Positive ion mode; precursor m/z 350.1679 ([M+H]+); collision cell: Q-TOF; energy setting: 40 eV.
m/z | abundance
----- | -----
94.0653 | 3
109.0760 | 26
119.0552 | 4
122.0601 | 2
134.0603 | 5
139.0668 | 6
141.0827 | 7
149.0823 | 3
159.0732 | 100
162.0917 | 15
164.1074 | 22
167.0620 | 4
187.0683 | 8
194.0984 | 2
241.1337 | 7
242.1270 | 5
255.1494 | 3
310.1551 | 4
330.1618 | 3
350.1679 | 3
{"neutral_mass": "349.1602", "candidate_formulas": "C18H21F2N3O2 (+1.3 ppm), C10H20FN9O4 (-4.6 ppm), C12H23F4N3O4 (-5.3 ppm), C9H25ClFN7O4 (-9.8 ppm); 52 CHNOPSFCl formulas within 10 ppm", "formula": "C18H21F2N3O2", "precursor_ion": "C18H22F2N3O2+", "fragments": "187.0683 C8H9F2N2O+, 164.1074 C10H14NO+, 162.0917 C10H12NO+, 159.0732 C7H9F2N2+, 109.0760 C6H9N2+", "smiles": "Cc1ccc2c(c1)OC(C)CN2C(=O)Cc1c(C)nn(C(F)F)c1C"}
